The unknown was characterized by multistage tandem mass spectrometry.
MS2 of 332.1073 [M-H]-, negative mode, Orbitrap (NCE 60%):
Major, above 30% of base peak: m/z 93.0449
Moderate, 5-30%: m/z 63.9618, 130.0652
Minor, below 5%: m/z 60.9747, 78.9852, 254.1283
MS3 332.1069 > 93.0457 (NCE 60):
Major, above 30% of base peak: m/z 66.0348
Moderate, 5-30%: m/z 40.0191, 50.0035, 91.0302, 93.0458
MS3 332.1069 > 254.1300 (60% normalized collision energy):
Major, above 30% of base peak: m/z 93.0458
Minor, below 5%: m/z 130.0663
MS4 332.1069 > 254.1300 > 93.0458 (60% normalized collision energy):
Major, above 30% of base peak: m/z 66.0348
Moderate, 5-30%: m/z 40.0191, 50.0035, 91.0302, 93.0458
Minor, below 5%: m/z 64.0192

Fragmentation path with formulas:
C16H18N3O3S- -(C11H13NO3S)-> C5H5N2-
C16H18N3O3S- -(CH2O2S)-> C15H16N3O- -(C10H11NO)-> C5H5N2-
FORMULA: C16H19N3O3S
SMILES: Cc1ccc(C)c(N(CC(=O)Nc2cccnc2)S(C)(=O)=O)c1
NAME: 2-[2,5-dimethyl(methylsulfonyl)anilino]-N-(3-pyridinyl)acetamide
